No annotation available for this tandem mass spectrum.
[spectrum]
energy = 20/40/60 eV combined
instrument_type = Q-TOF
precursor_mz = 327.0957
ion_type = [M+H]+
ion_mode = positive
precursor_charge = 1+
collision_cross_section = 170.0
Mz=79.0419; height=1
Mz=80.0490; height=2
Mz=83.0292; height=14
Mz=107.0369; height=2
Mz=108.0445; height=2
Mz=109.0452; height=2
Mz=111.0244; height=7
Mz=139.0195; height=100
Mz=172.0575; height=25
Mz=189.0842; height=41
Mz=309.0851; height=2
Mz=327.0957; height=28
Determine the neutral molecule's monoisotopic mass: 326.0878. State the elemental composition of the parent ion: C15H14F3N2O3+. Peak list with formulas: 139.0195 C7H4FO2+; 111.0244 C6H4FO+; 83.0292 C5H4F+. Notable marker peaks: 109.0452 = fluorobenzyl. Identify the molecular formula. C15H13F3N2O3. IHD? 9. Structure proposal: O=C(NCc1cccc(OCC(F)F)n1)c1ccc(O)cc1F. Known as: N-{[6-(2,2-difluoroethoxy)pyridin-2-yl]methyl}-2-fluoro-4-hydroxybenzamide.
